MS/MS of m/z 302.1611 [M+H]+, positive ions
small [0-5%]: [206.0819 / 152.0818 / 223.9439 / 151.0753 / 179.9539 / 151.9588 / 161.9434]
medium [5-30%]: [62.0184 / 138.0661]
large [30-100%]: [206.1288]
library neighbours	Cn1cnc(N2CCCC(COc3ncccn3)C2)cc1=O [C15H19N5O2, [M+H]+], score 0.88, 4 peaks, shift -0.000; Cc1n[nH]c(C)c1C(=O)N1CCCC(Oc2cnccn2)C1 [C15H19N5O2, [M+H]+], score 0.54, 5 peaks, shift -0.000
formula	C15H19N5O2
fragments	206.1288 C11H16N3O+, 152.0818 C7H10N3O+, 138.0661 C6H8N3O+
groups	piperidine; pyrimidine
smiles	Cn1cnc(N2CCC(COc3cnccn3)CC2)cc1=O
instrument	Orbitrap ID-X
collision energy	30% (normalized)
